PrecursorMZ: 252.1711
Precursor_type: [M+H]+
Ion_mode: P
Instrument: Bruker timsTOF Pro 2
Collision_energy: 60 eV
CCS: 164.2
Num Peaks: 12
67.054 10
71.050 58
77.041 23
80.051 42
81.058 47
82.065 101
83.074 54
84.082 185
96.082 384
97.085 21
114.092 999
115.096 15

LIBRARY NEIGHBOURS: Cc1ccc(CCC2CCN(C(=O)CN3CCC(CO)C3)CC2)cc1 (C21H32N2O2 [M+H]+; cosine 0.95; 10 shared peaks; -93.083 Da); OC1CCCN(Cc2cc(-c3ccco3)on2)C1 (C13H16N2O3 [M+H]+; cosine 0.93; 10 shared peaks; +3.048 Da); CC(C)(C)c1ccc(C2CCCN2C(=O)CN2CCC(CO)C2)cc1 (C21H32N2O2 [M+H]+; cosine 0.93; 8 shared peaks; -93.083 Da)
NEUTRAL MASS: 251.1634
FORMULA: C13H21N3O2
FRAGMENTS: 114.092 C6H12NO+, 96.082 C6H10N+, 84.082 C5H10N+
SMILES: OCC1CCN(Cc2nc(C3CCCC3)no2)C1
NAME: {1-[(3-cyclopentyl-1,2,4-oxadiazol-5-yl)methyl]pyrrolidin-3-yl}methanol
